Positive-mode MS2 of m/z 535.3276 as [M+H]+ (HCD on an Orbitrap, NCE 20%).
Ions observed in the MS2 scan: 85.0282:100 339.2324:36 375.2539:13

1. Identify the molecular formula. C30H46O8
2. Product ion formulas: 375.2539 C23H35O4+, 339.2324 C23H31O2+, 85.0282 C4H5O2+
3. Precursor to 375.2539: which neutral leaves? C7H12O4
4. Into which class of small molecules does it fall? Steroid lactones
5. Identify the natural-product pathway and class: Terpenoids / Steroids / Cardenolides
6. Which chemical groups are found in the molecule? lactone, alcohol, methoxy, steroid-type tetracycle
7. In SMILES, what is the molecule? COC1C(O)C(C)OC(OC2CCC3(C)C(CCC4C3CCC3(C)C(C5=CC(=O)OC5)CCC43O)C2)C1O
8. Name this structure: Neriifolin
